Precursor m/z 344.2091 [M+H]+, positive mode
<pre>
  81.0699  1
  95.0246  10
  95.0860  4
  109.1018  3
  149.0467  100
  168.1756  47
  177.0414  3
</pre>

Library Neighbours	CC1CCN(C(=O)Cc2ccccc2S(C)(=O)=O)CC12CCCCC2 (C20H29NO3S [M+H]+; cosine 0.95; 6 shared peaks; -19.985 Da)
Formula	C18H25N5O2
Fragments	168.1756 C11H22N+; 149.0467 C6H5N4O+; 95.0860 C7H11+
Smiles	O=C(Cn1ncn2nccc2c1=O)N1CCCC2(CCCCCC2)C1
Name	5-(2-{2-azaspiro[5.6]dodecan-2-yl}-2-oxoethyl)-4H,5H-pyrazolo[1,5-d][1,2,4]triazin-4-one
Instrument	Bruker timsTOF Pro 2
Collision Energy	40 eV
Ccs	181.2
